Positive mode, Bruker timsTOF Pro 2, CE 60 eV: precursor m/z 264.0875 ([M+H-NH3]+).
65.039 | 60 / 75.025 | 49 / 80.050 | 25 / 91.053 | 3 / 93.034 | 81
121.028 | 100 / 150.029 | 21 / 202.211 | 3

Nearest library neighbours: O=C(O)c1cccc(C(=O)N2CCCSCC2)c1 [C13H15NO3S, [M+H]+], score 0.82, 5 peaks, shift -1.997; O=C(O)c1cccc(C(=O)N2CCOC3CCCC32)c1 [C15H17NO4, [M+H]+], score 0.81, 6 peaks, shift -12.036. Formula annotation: C13H16N2O5. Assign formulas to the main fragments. 121.028 C7H5O2+, 93.034 C6H5O+. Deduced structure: COCC(C)(NC(=O)c1ccc(C(=O)O)cc1)C(N)=O.
